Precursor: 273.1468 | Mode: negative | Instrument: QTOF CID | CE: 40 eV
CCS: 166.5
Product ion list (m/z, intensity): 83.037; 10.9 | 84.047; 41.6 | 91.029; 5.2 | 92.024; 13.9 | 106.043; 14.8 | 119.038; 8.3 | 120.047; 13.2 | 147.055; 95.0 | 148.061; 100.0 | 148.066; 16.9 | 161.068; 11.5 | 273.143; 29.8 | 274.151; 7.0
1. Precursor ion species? [M-H]-
2. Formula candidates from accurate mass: C13H18N6O (-0.5 ppm), C8H18F4N6 (+4.3 ppm), C12H22N2O5 (+4.4 ppm), C7H20F2N6O3 (-8.8 ppm); 14 CHNOPSFCl formulas within 10 ppm
3. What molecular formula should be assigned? C13H18N6O
4. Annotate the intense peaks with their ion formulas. 161.068 C7H7N5-, 148.061 C6H6N5-
5. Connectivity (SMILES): Cc1cc(NCCCN2CCCC2=O)n2ncnc2n1
